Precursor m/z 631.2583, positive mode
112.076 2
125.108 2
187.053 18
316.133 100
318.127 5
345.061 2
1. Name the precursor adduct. [2M+H]+
2. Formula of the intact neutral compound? C13H21N3O4S
3. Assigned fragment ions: 187.053 C7H11N2O2S+
4. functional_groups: carboxylic acid; sulfonamide; piperidine; pyrazole
5. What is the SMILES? CCn1nc(C)c(S(=O)(=O)N2CCC(C(=O)O)CC2)c1C
6. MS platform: Bruker timsTOF Pro 2
7. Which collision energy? 20/40/60 eV combined
8. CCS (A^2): 237.8
